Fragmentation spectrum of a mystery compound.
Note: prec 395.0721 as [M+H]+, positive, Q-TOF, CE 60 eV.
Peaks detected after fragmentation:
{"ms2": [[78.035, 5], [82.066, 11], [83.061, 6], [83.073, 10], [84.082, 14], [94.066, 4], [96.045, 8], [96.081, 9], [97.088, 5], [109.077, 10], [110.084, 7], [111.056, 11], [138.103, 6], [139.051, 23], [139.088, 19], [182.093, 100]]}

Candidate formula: C16H19BrN4O3. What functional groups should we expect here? amide; tertiary amine; benzene ring; piperidine; aryl bromide. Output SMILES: Cc1ccc(NC(=O)CN2CCCC(c3n[nH]c(=O)o3)C2)c(Br)c1.
